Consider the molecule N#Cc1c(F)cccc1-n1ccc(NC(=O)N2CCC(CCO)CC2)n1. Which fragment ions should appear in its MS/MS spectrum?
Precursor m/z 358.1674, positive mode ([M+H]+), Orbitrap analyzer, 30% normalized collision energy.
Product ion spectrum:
+++, above 30% of base peak: m/z 95.085 [C7H11+],138.091 [C8H12NO+],156.102 [C8H14NO2+],229.052 [C11H6FN4O+]
++, 5-30%: m/z 96.081 [C6H10N+],112.112 [C7H14N+],113.096 [C7H13O+],126.091 [C7H12NO+]
